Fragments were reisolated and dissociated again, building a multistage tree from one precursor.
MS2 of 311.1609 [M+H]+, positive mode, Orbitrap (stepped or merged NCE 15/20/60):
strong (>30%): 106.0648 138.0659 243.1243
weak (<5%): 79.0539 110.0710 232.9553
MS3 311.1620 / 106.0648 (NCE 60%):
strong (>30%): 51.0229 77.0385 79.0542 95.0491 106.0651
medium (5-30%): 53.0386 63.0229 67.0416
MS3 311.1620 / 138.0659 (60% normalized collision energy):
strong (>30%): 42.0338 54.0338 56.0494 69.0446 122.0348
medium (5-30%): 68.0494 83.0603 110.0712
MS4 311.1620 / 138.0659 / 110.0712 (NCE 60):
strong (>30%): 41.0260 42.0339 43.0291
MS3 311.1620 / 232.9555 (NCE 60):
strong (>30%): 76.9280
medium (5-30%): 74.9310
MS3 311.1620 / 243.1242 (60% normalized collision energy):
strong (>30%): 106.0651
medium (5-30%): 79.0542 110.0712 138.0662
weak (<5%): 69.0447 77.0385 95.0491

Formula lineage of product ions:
C16H19N6O+, minus C9H11N5O gives C7H8N+
C16H19N6O+, minus C10H11N3 gives C6H8N3O+, minus CO gives C5H8N3+
C16H19N6O+, minus C3H4N2 gives C13H15N4O+
Write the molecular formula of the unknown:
C16H18N6O
Top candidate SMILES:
Cc1cc(NC(=O)Nc2ccc(Cn3ccnc3)cc2)nn1C
